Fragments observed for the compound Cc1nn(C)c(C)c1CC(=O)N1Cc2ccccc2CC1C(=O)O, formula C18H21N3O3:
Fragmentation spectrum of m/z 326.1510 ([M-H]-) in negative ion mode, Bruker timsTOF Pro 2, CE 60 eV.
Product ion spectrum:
72.0085	14
103.0548	42
105.0706	79
115.0561	15
130.0665	21
134.0460	17
158.0606	13
176.0724	100
CCS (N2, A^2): 182.8
